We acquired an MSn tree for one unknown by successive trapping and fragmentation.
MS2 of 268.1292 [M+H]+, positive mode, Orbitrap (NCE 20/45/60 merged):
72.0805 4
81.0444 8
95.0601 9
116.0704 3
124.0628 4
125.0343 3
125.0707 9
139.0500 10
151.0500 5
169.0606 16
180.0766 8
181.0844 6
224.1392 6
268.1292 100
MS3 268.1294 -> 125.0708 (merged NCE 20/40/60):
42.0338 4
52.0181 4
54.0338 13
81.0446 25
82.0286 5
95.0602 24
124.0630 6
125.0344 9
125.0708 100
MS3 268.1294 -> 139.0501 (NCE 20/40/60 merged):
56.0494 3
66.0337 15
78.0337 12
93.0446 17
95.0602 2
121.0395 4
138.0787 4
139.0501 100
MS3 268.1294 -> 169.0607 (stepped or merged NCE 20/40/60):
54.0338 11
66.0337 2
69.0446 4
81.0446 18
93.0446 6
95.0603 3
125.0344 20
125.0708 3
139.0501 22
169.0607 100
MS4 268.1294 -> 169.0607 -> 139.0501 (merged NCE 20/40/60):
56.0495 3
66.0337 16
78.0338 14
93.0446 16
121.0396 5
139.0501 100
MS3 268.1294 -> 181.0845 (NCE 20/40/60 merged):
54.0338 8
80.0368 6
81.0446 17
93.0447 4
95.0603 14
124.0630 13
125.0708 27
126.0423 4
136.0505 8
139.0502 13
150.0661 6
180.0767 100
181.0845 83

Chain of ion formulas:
C12H18N3O4+ -(C6H9NO3)-> C6H9N2O+
C12H18N3O4+ -(C6H11NO2)-> C6H7N2O2+
C12H18N3O4+ -(C4H7O2)-> C8H11N3O2+
Question: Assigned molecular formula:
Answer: C12H17N3O4
Question: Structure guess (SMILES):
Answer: CCCN(CC(=O)O)C(=O)c1cnc2n1CCOC2
